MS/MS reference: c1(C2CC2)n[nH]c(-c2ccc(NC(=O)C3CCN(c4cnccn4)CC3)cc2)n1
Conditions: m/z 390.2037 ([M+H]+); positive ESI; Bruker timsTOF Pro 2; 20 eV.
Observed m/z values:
190.0980,100 (C10H12N3O+)
390.2044,53 (C21H24N7O+)
162.1032,14 (C9H12N3+)
108.0560,6 (C5H6N3+)
201.1139,5 (C11H13N4+)
CCS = 206.6
